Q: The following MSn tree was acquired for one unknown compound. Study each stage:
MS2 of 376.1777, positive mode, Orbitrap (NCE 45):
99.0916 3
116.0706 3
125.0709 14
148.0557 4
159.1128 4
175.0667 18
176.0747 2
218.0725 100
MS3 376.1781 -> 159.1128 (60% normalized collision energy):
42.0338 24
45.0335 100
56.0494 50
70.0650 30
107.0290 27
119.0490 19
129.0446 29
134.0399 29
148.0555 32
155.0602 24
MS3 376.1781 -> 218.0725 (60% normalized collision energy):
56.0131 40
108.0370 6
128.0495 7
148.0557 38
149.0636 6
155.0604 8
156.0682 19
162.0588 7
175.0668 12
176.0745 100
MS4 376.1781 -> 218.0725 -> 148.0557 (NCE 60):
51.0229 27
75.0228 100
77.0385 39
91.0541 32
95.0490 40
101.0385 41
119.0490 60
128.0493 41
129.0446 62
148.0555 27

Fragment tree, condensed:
C18H23FN5O3+ -(C11H8FN3O)-> C7H15N2O2+
C18H23FN5O3+ -(C7H14N2O2)-> C11H9FN3O+
State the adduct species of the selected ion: [M+H]+. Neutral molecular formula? C18H22FN5O3. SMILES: COCC(=O)N1CCN(C(=O)NCc2ccc(-n3ccnc3)c(F)c2)CC1.
